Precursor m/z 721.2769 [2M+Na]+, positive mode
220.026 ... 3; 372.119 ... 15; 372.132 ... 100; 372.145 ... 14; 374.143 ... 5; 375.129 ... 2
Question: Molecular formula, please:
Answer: C20H19N3O3
Question: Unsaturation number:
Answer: 13
Question: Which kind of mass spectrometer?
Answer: Bruker timsTOF Pro 2
Question: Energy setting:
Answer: 40 eV
Question: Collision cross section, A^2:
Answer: 255.9
